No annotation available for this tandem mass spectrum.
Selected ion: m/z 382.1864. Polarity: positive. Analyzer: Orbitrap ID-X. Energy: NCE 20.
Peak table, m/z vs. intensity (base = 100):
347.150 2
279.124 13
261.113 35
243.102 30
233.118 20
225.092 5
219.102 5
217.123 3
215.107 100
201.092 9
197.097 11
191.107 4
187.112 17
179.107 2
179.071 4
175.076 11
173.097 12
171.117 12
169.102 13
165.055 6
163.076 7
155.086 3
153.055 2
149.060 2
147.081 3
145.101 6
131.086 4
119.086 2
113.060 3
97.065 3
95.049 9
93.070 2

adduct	[M+NH4]+
formula	C19H24O7
smiles	C1(C)=CC2OC(=O)C(=C)C2C(OC(=O)C(=C)C)CC(C)(O)C(=O)CC1O
